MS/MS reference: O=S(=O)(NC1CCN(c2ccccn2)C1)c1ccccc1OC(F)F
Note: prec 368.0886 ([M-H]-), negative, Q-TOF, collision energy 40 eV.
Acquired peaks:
abundant, > 30 %: 318.093
less abundant, 5–30 %: 93.035, 108.022, 153.997, 156.996, 172.007
